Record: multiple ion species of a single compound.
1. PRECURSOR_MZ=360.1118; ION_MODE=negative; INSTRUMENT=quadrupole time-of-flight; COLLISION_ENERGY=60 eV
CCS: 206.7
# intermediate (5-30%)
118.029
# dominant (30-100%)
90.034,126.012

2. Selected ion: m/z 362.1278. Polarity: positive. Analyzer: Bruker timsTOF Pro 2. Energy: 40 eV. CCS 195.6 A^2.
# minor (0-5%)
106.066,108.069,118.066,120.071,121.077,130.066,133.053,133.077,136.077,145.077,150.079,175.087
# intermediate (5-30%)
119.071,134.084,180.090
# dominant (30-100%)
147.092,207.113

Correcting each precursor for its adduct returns 361.1191 from 360.1118 as [M-H]-, 361.1205 from 362.1278 as [M+H]+.
1. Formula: C18H20ClN3O3
2. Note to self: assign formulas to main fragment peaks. from the [M+H]+ precursor, 207.113 C11H15N2O2+; 175.087 C10H11N2O+; 147.092 C9H11N2+; 134.084 C8H10N2+
3. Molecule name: N-(2-chlorophenyl)-2-{[4-(2-methoxyacetamido)phenyl]amino}propanamide
4. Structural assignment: C(=O)(Nc1ccccc1Cl)C(C)Nc1ccc(NC(=O)COC)cc1
